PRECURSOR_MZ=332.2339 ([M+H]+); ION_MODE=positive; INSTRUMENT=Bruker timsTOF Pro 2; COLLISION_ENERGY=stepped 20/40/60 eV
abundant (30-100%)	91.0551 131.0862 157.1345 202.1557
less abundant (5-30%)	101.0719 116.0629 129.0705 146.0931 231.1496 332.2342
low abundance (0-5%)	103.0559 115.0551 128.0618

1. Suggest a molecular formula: C19H29N3O2
2. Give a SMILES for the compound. CN(CC(=O)NC1CCCc2ccccc21)CC(=O)NC(C)(C)C
